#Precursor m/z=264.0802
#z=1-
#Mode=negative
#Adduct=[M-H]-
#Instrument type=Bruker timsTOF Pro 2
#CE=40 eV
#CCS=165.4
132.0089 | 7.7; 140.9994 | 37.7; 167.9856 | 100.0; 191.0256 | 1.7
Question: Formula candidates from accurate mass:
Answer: C9H13F2N3O4 (+0.2 ppm), C7H16ClN7S (-0.6 ppm), C7H15F4N3OS (+1.1 ppm), C14H16ClNO2 (+2.0 ppm), C20H11N (-6.3 ppm); 23 CHNOPSFCl formulas within 10 ppm
Question: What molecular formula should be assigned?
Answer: C14H16ClNO2
Question: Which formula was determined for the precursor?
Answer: C14H15ClNO2-
Question: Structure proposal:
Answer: COc1ccc(NC(=O)CC2C=CCC2)cc1Cl
Question: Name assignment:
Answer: N-(3-chloro-4-methoxyphenyl)-2-(cyclopent-2-en-1-yl)acetamide
